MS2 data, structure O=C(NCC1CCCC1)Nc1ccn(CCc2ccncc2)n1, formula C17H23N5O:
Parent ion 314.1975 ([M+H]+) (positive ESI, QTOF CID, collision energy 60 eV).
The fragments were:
77.039 8
78.034 6
79.055 4
84.056 2
106.066 100
110.036 3
